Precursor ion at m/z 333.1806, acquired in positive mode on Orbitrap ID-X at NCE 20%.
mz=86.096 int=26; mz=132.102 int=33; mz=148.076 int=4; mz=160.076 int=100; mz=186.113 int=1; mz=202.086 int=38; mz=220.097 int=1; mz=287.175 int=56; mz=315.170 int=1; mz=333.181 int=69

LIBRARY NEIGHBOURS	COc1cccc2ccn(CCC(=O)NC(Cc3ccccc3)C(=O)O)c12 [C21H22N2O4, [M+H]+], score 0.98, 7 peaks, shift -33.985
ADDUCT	[M+H]+
FORMULA	C18H24N2O4
SMILES	C(C)(C)CC(NC(=O)CCn1ccc2cccc(OC)c21)C(=O)O
NAME	(2S)-2-))3-(7-Methoxy-1H-indol-1-YL)propanoyl(amino-4-methylpentanoic acid
